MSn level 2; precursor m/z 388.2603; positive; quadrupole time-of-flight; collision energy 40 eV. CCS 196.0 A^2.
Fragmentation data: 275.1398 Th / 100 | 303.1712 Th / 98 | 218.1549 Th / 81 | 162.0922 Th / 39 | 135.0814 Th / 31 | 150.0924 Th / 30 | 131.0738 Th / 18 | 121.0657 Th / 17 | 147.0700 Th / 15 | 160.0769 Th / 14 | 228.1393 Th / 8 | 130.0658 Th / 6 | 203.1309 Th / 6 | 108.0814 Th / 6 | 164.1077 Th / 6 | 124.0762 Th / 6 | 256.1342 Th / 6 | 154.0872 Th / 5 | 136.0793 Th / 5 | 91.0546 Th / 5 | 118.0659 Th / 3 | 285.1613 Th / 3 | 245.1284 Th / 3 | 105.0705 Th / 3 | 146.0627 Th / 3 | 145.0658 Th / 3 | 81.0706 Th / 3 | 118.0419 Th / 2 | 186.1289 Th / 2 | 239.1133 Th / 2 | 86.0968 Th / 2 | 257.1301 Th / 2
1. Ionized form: [M+H]+
2. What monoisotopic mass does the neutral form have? 387.2522
3. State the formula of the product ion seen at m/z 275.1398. C15H19N2O3+
4. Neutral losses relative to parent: C5H11N (piperidine) to 303.1712
5. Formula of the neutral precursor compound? C22H33N3O3
6. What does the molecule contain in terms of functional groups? amide; alcohol; methoxy; secondary amine; tertiary amine; benzene ring; piperidine
7. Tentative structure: C1NCC1(O)C1(C(=O)NCC(c2ccccc2OC)N2CCCCC2)CCC1
